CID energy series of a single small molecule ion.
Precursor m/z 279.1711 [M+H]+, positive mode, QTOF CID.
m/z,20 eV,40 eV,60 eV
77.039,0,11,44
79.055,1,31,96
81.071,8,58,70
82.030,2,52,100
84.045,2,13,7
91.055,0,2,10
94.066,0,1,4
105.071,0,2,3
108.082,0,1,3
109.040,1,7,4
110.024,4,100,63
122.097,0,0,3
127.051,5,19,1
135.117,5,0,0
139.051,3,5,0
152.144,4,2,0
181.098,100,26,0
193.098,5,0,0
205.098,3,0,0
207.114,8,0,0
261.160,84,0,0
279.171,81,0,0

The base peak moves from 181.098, C9H13N2O2+, at the lowest energy to 82.030, C4H4NO+, at the highest.
- What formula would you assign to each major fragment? 261.160 C15H21N2O2+; 181.098 C9H13N2O2+; 127.051 C5H7N2O2+; 110.024 C5H4NO2+; 84.045 C4H6NO+; 82.030 C4H4NO+; 81.071 C6H9+; 79.055 C6H7+
- Top-ranked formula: C15H22N2O3
- Tentative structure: Cc1cc(C(=O)N2CC(C)(C)OC3(CCCC3)C2)on1
